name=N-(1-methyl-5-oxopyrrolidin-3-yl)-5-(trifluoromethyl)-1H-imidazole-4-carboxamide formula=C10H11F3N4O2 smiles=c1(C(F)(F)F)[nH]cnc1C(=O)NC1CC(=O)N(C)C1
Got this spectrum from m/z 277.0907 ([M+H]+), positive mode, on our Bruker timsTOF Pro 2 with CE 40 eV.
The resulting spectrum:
+++, over 30%: [98.0605 [C5H8NO+]]
++, 5 to 30%: [163.0124 [C5H2F3N2O+]]
+, up to 5%: [70.0664 [C4H8N+],143.0057]
Collision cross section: 156.2
